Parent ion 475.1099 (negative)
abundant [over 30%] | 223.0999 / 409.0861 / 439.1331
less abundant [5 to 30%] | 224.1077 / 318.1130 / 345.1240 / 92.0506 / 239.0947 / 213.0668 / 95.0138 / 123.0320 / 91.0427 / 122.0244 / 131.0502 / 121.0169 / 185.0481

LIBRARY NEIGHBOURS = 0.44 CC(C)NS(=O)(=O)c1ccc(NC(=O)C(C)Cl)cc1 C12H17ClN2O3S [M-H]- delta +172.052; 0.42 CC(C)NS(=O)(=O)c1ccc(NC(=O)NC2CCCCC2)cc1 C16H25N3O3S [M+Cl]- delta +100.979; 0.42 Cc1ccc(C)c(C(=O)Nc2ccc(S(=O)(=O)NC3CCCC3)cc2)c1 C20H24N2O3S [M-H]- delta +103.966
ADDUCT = [M+Cl]-
FORMULA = C23H24N2O5S
PRECURSOR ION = C23H24ClN2O5S-
FRAGMENTS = 439.1331 C23H23N2O5S-, 409.0861 C21H17N2O5S-, 224.1077 C15H14NO-, 131.0502 C9H7O-, 92.0506 C6H6N-, 91.0427 C6H5N-
NEUTRAL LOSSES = ClH (hydrogen chloride) to 439.1331
SMILES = COc1ccc(OC)c(NS(=O)(=O)c2ccc(NC(=O)CCc3ccccc3)cc2)c1
NAME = N-[4-[(2,5-dimethoxyphenyl)sulfamoyl]phenyl]-3-phenylpropanamide
INSTRUMENT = Orbitrap ID-X, MSn scans merged into one pseudo-MS2
COLLISION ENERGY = stepped or merged NCE 15/20/40/60
